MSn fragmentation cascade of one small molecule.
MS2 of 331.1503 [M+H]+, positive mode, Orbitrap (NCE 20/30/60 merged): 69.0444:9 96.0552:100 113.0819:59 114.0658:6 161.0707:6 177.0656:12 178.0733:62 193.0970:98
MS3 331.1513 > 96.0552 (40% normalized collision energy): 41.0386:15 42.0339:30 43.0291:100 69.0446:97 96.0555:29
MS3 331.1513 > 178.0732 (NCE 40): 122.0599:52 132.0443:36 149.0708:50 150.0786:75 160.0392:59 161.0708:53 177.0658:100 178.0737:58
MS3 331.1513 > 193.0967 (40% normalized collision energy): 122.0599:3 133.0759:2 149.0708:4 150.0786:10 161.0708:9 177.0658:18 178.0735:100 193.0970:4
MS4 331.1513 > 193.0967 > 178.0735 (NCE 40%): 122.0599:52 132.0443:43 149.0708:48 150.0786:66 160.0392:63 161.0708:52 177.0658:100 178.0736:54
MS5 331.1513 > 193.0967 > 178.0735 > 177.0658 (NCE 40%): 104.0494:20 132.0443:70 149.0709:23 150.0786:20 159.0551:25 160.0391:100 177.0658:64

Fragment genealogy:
C15H19N6O3+ -(C11H13N3O3)-> C4H6N3+
C15H19N6O3+ -(C5H6N4O)-> C10H13N2O2+ -(CH3)-> C9H10N2O2+ -(H)-> C9H9N2O2+
Molecular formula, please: C15H18N6O3. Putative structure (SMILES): COc1cc2c(cc1NC(=O)NCc1cnn(C)n1)NC(=O)CC2.
